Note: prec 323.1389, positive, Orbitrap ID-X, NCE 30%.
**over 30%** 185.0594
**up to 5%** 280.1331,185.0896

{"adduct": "[M+H]+", "neutral_mass": "322.1317", "formula": "C19H18N2O3", "fragments": "185.0594 C12H9O2+", "groups": "amide, methoxy, benzene ring", "smiles": "COc1cc2ccccc2cc1C(=O)Nc1onc2c1CCCC2"}
